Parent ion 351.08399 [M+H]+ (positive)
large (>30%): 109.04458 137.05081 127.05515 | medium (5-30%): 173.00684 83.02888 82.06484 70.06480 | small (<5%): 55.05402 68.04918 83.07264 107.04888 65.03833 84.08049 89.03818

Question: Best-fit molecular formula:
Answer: C13H19FN2O4S2
Question: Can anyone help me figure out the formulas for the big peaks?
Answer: 173.00684 C7H6FO2S+; 109.04458 C7H6F+; 82.06484 C5H8N+
Question: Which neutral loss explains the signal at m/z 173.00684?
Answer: C6H14N2O2S
Question: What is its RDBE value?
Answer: 5
Question: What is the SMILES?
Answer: Cc1ccc(S(=O)(=O)N2CCCC(NS(C)(=O)=O)C2)cc1F
Question: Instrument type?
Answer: Orbitrap ID-X
Question: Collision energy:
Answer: 60% (normalized)
